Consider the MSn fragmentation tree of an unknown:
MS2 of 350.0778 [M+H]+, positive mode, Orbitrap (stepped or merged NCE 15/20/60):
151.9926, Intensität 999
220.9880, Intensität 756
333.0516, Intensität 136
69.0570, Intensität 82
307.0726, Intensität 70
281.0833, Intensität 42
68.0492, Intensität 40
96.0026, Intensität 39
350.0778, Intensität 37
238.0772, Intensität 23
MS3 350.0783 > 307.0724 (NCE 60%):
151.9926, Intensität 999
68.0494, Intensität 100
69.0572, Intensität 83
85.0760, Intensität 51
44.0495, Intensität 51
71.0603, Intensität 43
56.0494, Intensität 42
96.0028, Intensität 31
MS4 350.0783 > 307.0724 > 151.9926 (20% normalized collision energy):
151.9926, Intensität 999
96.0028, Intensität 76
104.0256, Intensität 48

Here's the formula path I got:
C13H15F3N3O3S+ -(CHNO)-> C12H14F3N2O2S+ -(C5H10F3N2)-> C7H4O2S+
Question: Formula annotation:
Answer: C13H14F3N3O3S
Question: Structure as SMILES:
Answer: NC(=O)NC1CCN(C(=O)c2ccccc2[S+]([O-])C(F)(F)F)C1
